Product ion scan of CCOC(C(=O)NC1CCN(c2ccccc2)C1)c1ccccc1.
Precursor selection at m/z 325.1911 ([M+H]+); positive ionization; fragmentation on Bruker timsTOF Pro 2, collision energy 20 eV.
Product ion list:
MZ: 325.1915, 279.1495, 161.1083, 144.0816, 186.0920, 174.0920, 145.0888, 135.0812, 106.0661
Relative: 100, 49, 27, 13, 9, 9, 8, 7, 6
